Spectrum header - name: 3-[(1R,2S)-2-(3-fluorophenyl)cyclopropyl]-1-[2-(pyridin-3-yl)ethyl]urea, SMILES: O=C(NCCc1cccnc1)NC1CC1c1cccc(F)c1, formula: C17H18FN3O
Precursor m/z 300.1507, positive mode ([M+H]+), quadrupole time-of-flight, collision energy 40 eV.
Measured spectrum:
S over 30%:
149.071, 106.066, 135.061, 109.045, 93.058, 152.088
M 5 to 30%:
115.055, 133.045
W up to 5%:
137.064, 78.035, 77.039, 132.082
